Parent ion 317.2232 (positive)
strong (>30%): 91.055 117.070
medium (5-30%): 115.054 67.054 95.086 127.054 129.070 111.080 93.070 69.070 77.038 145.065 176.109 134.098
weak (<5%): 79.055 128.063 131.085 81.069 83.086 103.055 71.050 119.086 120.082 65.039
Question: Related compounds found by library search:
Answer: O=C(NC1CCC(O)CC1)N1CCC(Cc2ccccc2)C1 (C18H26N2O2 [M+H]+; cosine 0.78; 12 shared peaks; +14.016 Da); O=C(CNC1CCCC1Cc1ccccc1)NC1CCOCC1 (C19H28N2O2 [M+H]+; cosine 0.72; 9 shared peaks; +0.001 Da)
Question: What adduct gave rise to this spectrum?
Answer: [M+H]+
Question: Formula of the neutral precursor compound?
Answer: C19H28N2O2
Question: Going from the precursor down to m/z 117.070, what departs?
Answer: C10H20N2O2
Question: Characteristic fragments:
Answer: 91.055 = benzyl/tropylium; 77.038 = phenyl
Question: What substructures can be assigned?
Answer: lactam; secondary amine; benzene ring
Question: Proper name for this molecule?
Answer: 1-methyl-4-({[1-(oxan-4-yl)ethyl]amino}methyl)-5-phenylpyrrolidin-2-one
Question: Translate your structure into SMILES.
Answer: CC(NCC1CC(=O)N(C)C1c1ccccc1)C1CCOCC1
Question: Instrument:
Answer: Bruker timsTOF Pro 2
Question: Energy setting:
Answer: 60 eV
Question: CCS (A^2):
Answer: 176.1
